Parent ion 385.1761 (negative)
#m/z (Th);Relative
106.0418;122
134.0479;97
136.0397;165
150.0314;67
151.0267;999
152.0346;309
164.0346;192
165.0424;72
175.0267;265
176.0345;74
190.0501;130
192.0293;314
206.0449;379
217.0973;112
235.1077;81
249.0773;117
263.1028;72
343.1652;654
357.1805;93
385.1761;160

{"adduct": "[M-H]-", "candidate_formulas": "C21H26N2O5 (-2.1 ppm), C14H32ClN4O4P (-4.1 ppm), C17H27F5N2S (+4.8 ppm); 40 CHNOPSFCl formulas within 5 ppm", "formula": "C21H26N2O5", "fragments": "343.1652 C19H23N2O4-; 206.0449 C10H8NO4-; 151.0267 C7H5NO3-", "smiles": "COc1ccc(CC(C)(C)NCC(O)c2cc(O)cc3c2OCC(=O)N3)cc1", "name": "Olodaterol", "instrument": "Orbitrap ID-X", "collision_energy": "NCE 45"}
